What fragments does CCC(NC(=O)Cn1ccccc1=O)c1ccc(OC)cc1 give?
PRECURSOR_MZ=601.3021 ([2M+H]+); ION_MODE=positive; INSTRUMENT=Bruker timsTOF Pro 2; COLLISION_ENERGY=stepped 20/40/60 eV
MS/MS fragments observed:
MZ;Int.
121.065;20
136.040;19
149.097;100
153.067;8
301.156;25
